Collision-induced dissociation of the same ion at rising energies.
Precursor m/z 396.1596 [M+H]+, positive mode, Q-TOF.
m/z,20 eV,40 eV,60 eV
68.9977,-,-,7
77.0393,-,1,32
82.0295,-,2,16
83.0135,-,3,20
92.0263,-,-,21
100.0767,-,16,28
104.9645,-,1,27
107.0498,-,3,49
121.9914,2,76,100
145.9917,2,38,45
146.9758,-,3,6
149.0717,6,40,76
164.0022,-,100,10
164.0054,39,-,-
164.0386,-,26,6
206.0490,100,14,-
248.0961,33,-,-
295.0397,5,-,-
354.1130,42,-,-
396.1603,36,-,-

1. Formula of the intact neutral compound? C18H25N3O5S
2. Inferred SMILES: COc1cccc(-c2noc(CS(=O)(=O)CC(=O)N(C(C)C)C(C)C)n2)c1
3. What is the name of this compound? 2-{[3-(3-methoxyphenyl)-1,2,4-oxadiazol-5-yl]methanesulfonyl}-N,N-bis(propan-2-yl)acetamide
